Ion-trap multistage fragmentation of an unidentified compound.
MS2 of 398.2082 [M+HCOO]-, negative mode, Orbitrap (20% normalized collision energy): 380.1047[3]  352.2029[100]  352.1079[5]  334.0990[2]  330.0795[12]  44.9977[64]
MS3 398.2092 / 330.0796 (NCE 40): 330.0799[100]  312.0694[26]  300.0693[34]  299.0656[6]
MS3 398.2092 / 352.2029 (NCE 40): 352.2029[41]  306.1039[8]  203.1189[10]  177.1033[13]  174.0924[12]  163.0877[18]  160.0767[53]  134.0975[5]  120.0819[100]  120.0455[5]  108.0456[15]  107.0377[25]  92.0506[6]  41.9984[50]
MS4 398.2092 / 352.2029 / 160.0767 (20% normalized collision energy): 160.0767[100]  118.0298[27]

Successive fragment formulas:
C22H28N3O4-, minus CH2O2 gives C21H26N3O2-, minus C11H16N2O gives C10H10NO-
Formula	C21H27N3O2
Smiles	COc1ccccc1N1CCC(CNC(=O)c2cc3c([nH]2)CCCC3)C1
